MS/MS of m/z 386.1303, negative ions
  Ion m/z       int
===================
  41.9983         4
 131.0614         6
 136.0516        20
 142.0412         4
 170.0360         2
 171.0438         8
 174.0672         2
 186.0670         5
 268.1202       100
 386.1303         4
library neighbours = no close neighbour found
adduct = [M-H]-
formula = C18H21N5O3S
smiles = Cc1nn(C2CCS(=O)(=O)C2)c(C)c1NC(=O)c1ccc2c(c1)ncn2C
instrument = Orbitrap ID-X, MSn scans merged into one pseudo-MS2
collision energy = merged NCE 20/30/40/60
